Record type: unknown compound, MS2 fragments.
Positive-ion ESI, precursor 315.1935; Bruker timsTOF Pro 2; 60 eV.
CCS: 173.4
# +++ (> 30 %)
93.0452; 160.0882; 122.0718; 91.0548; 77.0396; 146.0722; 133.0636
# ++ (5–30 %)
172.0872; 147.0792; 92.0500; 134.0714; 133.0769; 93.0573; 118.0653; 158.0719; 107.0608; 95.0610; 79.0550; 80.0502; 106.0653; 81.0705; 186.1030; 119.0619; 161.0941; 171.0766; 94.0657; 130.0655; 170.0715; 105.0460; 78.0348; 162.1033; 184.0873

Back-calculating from [M+H]+, 315.1935 - 1.0073 yields a neutral mass of 314.1862 Da.
Searched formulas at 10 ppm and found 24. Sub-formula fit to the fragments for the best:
C13H23FN6O2 -1.4 ppm, 84%
C16H22N6O +2.3 ppm, 98%
C14H27N4O2P -3.0 ppm, 74%
C15H26N2O5 +6.5 ppm, 55%
C13H26N6OS -8.5 ppm, 74%
Scoring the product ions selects C16H22N6O (mass error +2.3 ppm, RDBE 9).
Fragments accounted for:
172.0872 C10H10N3+, loss of C6H13N3O
160.0882 C9H10N3+, loss of C7H13N3O
146.0722 C8H8N3+, loss of C8H15N3O
134.0714 C7H8N3+, loss of C9H15N3O
133.0769 C8H9N2+, loss of C8H14N4O
122.0718 C6H8N3+, loss of C10H15N3O
93.0452 C5H5N2+, loss of C11H18N4O
91.0548 C7H7+, loss of C9H16N6O
77.0396 C6H5+, loss of C10H18N6O
On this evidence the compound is 2-[(3R,4R)-3-cyclopropyl-4-[3-(methoxymethyl)-1H-1,2,4-triazol-5-yl]pyrrolidin-1-yl]-3-methylpyrazine (C16H22N6O), SMILES COCc1n[nH]c(C2CN(c3nccnc3C)CC2C2CC2)n1.
